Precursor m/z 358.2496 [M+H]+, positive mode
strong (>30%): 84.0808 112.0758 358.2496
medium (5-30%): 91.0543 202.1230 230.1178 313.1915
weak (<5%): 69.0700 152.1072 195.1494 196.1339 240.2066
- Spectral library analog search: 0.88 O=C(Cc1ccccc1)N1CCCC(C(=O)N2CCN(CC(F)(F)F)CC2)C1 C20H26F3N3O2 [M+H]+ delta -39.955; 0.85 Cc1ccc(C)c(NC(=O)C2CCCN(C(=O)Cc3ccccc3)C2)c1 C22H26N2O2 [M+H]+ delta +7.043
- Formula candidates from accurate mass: C18H32FN3O3 (-1.3 ppm), C21H31N3O2 (+1.9 ppm), C14H28FN9O (+6.3 ppm), C26H31N (-9.3 ppm), C17H27N9 (+9.5 ppm); 22 CHNOPSFCl formulas within 10 ppm
- Which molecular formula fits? C21H31N3O2
- Can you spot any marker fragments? 91.0543 = benzyl/tropylium, 84.0808 = tetrahydropyridinium (piperidine type)
- Any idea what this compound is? 1-{3-[3-(dimethylamino)piperidine-1-carbonyl]piperidin-1-yl}-2-phenylethan-1-one
- Top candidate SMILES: CN(C)C1CCCN(C(=O)C2CCCN(C(=O)Cc3ccccc3)C2)C1
- Instrument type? Bruker timsTOF Pro 2
- Collision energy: 20/40/60 eV combined
- Collision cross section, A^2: 178.4
